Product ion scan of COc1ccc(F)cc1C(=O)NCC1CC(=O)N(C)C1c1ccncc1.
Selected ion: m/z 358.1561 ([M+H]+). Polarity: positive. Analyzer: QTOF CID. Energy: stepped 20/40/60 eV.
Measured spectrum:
80.050	9
95.030	10
97.045	3
105.045	2
110.017	8
110.061	7
130.066	7
138.012	4
153.035	100
161.108	3
175.087	3
189.103	8
358.157	63
